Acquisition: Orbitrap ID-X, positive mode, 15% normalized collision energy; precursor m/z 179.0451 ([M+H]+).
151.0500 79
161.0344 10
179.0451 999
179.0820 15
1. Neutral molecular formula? C8H6N2O3
2. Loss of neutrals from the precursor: CO (carbon monoxide) to 151.0500
3. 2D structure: O=C1Cc2c(C(=O)O)ccnc2N1
